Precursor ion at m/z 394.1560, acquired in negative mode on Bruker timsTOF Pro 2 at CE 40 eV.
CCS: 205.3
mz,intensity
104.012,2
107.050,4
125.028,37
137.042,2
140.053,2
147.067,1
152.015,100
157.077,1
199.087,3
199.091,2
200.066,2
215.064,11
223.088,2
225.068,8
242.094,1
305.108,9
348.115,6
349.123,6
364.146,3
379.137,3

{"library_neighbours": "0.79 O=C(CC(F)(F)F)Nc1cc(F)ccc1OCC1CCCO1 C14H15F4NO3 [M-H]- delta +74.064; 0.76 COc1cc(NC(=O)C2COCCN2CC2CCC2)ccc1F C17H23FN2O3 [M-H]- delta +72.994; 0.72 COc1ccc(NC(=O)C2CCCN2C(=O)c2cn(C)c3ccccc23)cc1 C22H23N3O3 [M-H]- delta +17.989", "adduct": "[M-H]-", "formula": "C22H22FN3O3", "rdbe": "13", "smiles": "COc1ccc(NC(=O)C2CCOC2c2ccnn2Cc2ccccc2)cc1F"}
